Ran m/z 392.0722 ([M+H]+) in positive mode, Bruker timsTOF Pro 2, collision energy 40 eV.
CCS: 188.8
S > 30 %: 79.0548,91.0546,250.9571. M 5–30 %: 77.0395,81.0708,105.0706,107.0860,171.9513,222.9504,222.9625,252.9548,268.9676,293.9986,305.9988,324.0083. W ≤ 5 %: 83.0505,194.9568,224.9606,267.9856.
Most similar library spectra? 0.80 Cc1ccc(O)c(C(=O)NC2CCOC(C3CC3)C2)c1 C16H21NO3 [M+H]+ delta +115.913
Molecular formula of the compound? C16H18BrN5O2
Main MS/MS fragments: 293.9986 C10H9BrN5O+, 250.9571 C8H4BrN4O+, 107.0860 C8H11+, 91.0546 C7H7+, 79.0548 C6H7+
Inferred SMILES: O=C(NC1CCOC(C2CC2)C1)c1ccc(-n2cc(Br)cn2)nn1
